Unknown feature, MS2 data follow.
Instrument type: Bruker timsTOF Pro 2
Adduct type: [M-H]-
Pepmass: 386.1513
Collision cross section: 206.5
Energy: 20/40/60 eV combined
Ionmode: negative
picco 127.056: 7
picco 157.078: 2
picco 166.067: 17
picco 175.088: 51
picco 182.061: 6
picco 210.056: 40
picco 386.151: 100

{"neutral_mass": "387.1583", "precursor_ion": "C23H20N3O3-", "formula": "C23H21N3O3", "groups": "amide, lactam, benzene ring", "smiles": "O=C(CNC(=O)c1ccc2ccccc2c1)Nc1cccc(N2CCCC2=O)c1", "name": "2-[(naphthalen-2-yl)formamido]-N-[3-(2-oxopyrrolidin-1-yl)phenyl]acetamide"}
